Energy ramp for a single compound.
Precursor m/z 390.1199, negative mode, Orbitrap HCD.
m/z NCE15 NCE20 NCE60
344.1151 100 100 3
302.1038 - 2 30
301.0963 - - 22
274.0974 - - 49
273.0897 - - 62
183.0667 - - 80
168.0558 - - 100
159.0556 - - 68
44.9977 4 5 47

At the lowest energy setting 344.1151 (C19H14N5O2-) is the base peak; at the highest, 168.0558 (C10H6N3-) is.
adduct: [M+HCOO]-
fragments: 344.1151 C19H14N5O2-, 302.1038 C17H12N5O-, 168.0558 C10H6N3-
formula: C19H15N5O2
smiles: C(C)(=O)Nc1cccc(-c2nc(-c3cccc(-c4ccn[nH]4)c3)no2)c1
name: N-(3-{3-[3-(1H-PYRAZOL-5-YL)PHENYL]-1,2,4-OXADIAZOL-5-YL}PHENYL)ACETAMIDE
